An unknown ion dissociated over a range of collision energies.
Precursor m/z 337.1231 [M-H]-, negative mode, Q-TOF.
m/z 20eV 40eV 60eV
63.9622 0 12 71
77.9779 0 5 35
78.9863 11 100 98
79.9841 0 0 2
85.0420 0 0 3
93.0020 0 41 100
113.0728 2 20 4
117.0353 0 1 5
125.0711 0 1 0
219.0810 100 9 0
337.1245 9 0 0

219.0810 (C8H15N2O3S-) rules the low-energy spectrum, and 93.0020 (C2H5O2S-) rules the high-energy one.
Fragment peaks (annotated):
219.0810 C8H15N2O3S-; 113.0728 C5H9N2O-; 93.0020 C2H5O2S-; 78.9863 CH3O2S-; 77.9779 CH2O2S-; 63.9622 O2S-
Which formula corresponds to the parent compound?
C16H22N2O4S
Putative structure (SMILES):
CS(=O)(=O)CCNC(=O)C1CCCN1C(=O)Cc1ccccc1
